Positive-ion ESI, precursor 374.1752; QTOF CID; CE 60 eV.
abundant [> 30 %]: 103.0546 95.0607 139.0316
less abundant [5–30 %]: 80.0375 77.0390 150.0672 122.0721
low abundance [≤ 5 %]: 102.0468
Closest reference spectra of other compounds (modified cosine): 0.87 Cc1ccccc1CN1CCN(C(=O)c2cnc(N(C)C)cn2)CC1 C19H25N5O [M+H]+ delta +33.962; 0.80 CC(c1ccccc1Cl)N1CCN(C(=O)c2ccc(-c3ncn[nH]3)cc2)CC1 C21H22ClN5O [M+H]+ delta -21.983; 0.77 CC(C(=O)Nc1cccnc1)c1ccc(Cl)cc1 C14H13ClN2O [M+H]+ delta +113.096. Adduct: [M+H]+. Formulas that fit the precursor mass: C19H24ClN5O (+2.6 ppm), C18H24N5O2P (+3.1 ppm), C17H28FN3OS2 (+5.7 ppm), C13H31N3O5S2 (-6.9 ppm), C12H29ClN5O4P (+9.0 ppm); 72 CHNOPSFCl formulas within 10 ppm. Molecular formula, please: C19H24ClN5O. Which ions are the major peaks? 139.0316 C8H8Cl+; 103.0546 C8H7+; 95.0607 C5H7N2+; 80.0375 C4H4N2+; 77.0390 C6H5+. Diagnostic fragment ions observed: 77.0390 = phenyl. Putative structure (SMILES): CC(c1ccc(Cl)cc1)N1CCN(C(=O)c2cnc(N(C)C)cn2)CC1.
